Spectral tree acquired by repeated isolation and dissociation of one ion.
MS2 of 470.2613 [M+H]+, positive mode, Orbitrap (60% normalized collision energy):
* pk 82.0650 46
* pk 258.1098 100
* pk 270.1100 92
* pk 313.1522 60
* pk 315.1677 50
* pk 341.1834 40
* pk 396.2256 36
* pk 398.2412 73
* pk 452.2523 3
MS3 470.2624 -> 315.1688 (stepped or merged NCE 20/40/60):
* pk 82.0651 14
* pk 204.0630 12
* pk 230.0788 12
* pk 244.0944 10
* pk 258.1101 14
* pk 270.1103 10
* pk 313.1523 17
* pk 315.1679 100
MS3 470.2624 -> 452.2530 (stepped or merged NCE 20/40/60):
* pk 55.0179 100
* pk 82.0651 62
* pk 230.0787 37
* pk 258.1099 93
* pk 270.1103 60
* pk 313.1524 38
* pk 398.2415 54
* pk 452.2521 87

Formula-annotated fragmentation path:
C22H32N9O3+ -(C8H13NO2)-> C14H19N8O+
C22H32N9O3+ -(H2O)-> C22H30N9O2+
{"formula": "C22H31N9O3", "class": "Piperidines / N-acylpiperidines", "smiles": "CC(C)(C)c1nnc(-c2nc(-c3nc(C4CCN(C(=O)CCO)CC4)nn3CC)cnc2N)o1"}
